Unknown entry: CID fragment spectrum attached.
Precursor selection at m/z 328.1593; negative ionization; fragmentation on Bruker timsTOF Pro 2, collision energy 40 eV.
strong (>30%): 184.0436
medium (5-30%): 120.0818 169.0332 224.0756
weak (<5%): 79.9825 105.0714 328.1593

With [M-H]- as the ion type, we get M = 328.1593 + 1.0073 = 329.1666.
Of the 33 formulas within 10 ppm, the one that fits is C16H27NO4S (+1.5 ppm, RDBE 4).
The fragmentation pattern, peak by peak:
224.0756 C11H14NO2S-, loss of C5H12O2
184.0436 C8H10NO2S-, loss of C8H16O2
169.0332 C8H9O2S-, loss of C8H17NO2
105.0714 C8H9-, loss of C8H17NO4S
Fragment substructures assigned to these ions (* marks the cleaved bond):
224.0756 *CC(C*)NS(=O)(=O)c1cc(C)ccc1C
184.0436 *NS(=O)(=O)c1cc(C)ccc1C
169.0332 *S(=O)(=O)c1cc(C)ccc1C
105.0714 *c1cc(C)ccc1C
Output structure Cc1ccc(C)c(S(=O)(=O)NC(CO)CC(O)C(C)(C)C)c1, formula C16H27NO4S.
